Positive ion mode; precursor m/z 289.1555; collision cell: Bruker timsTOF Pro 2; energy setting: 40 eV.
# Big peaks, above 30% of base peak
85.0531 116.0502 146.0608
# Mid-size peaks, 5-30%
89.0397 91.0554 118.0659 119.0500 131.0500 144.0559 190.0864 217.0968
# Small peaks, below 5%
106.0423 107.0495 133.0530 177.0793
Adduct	[M+H]+
Neutral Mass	288.1474
Formula	C16H20N2O3
Fragments	146.0608 C9H8NO+, 118.0659 C8H8N+, 116.0502 C8H6N+, 91.0554 C7H7+, 85.0531 C4H7NO+
Groups	amide, nitrile, benzene ring, morpholine
Smiles	C1OCCN(C(=O)COc2ccc(CC#N)cc2)C1(C)C
